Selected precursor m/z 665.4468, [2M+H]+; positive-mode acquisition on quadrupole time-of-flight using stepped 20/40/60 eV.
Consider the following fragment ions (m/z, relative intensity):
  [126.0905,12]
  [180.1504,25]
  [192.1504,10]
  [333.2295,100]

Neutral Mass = 332.2212
Formula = C18H28N4O2
Precursor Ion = C36H57N8O4+
Fragments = 333.2295 C18H29N4O2+; 180.1504 C10H18N3+; 126.0905 C7H12NO+
Smiles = Cn1ccnc1CC1CCN(C(=O)C23CCOCC2CNC3)CC1
